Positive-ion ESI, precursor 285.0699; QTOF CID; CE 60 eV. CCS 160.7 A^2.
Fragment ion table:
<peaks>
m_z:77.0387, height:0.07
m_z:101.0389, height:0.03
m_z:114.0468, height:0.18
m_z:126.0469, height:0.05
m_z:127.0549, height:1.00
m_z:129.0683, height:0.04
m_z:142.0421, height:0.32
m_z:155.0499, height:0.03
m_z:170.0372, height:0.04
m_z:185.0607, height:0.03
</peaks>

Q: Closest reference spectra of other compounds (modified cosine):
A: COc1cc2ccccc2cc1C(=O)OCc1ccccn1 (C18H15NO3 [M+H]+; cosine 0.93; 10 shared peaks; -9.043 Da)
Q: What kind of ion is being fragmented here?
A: [M+H]+
Q: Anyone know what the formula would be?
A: C15H12N2O2S
Q: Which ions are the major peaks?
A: 170.0372 C11H6O2+; 155.0499 C11H7O+; 142.0421 C10H6O+; 129.0683 C10H9+; 127.0549 C10H7+; 126.0469 C10H6+; 114.0468 C9H6+; 77.0387 C6H5+
Q: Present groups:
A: amide; methoxy; benzene ring; thiazole
Q: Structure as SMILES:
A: COc1cc2ccccc2cc1C(=O)Nc1nccs1
